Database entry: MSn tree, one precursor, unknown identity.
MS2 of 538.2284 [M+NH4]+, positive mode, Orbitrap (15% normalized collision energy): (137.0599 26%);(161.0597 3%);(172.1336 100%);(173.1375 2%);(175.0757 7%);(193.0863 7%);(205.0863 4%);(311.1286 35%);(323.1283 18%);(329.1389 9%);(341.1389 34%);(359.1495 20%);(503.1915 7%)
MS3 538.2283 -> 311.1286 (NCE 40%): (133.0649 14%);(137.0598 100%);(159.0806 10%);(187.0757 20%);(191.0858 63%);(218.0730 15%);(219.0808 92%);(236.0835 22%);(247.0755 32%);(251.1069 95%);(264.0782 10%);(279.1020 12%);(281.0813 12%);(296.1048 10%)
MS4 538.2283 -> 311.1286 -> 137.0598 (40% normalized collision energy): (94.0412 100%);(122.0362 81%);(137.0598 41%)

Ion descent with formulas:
C26H36NO11+ -(C7H17NO7)-> C19H19O4+ -(C11H10O2)-> C8H9O2+
1. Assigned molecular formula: C26H32O11
2. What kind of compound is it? Phenylpropanoids and polyketides > 2-arylbenzofuran flavonoids
3. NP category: Shikimates and Phenylpropanoids > Lignans > Neolignans
4. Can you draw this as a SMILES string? COc1cc(C2Oc3c(OC)cc(C=CCO)cc3C2CO)ccc1OC1OC(CO)C(O)C(O)C1O
5. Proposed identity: Dehydrodiconiferyl alcohol 4-O-beta-D-glucopyranoside
